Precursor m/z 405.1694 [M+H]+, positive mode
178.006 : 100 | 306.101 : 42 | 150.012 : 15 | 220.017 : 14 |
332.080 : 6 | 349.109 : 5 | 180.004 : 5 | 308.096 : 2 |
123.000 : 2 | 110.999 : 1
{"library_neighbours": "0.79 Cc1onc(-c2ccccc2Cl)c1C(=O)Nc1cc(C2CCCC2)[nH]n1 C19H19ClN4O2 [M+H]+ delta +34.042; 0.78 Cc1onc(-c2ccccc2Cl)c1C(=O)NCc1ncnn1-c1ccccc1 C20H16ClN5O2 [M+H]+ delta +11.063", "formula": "C20H25ClN4O3", "groups": "amide, urea, benzene ring, piperazine, aryl chloride", "smiles": "Cc1onc(-c2ccccc2Cl)c1C(=O)N1CCN(C(=O)NC(C)(C)C)CC1", "instrument": "Bruker timsTOF Pro 2", "collision_energy": "20/40/60 eV combined", "ccs": "286.9"}
